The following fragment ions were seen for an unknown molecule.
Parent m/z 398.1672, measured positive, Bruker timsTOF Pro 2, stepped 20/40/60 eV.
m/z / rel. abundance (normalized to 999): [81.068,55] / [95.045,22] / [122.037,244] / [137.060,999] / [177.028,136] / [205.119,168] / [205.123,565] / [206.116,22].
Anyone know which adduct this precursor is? [M+H]+
Elemental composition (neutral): C19H22F3N3O3
Predicted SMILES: COc1ccc(CNC(=O)c2cnn(CC(F)(F)F)c2)cc1OC1CCCC1
